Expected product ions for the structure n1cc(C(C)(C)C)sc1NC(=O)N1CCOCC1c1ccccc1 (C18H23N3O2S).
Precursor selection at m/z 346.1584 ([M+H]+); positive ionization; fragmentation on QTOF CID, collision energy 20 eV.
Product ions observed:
abundant [>30%] at m/z 346.1593 [C18H24N3O2S+] / 164.1077 [C10H14NO+] / 226.1017 [C10H16N3OS+] / 183.0595 [C8H11N2OS+].
less abundant [5-30%] at m/z 190.0871 [C11H12NO2+].
low abundance [<5%] at m/z 157.0803 [C7H13N2S+].
